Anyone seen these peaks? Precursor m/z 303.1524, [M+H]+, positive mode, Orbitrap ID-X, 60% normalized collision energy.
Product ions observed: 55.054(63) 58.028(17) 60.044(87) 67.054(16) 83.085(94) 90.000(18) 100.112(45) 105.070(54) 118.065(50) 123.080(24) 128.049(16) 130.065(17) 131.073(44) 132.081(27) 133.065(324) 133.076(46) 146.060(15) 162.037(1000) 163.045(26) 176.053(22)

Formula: C17H22N2OS
Fragments: 162.037 C9H8NS+, 118.065 C8H8N+, 83.085 C6H11+, 60.044 C2H6NO+, 55.054 C4H7+
Smiles: Cn1cc(SCC(=O)NC2CCCCC2)c2ccccc21
